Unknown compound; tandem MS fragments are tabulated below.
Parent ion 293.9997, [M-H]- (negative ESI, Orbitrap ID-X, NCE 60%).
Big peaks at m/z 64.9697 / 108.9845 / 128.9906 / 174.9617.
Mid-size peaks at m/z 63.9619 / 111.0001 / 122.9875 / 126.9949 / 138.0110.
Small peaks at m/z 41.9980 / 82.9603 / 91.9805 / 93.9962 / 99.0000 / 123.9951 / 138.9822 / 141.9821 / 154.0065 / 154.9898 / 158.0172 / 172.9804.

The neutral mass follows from [M-H]- as 293.9997 + 1.0073 = 295.0070 Da.
Accurate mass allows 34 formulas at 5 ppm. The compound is C10H11ClFNO4S (-3.9 ppm, 5 rings plus double bonds).
With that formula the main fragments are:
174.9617 C6H4ClO2S-, loss of C4H6FNO2
128.9906 C6H3ClF-, loss of C4H7NO4S
111.0001 C6H4Cl-, loss of C4H6FNO4S
108.9845 C6H2Cl-, loss of C4H8FNO4S
64.9697 HO2S-, loss of C10H9ClFNO2
63.9619 O2S-, loss of C10H10ClFNO2
Q: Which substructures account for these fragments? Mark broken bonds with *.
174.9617 *c1cc(Cl)ccc1S(*)(=O)=O
128.9906 *c1ccc(Cl)cc1F
111.0001 *c1ccc(Cl)cc1*
108.9845 *c1ccc(Cl)cc1*
Conclusion: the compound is CN(CCC(=O)O)S(=O)(=O)c1ccc(Cl)cc1F, formula C10H11ClFNO4S.
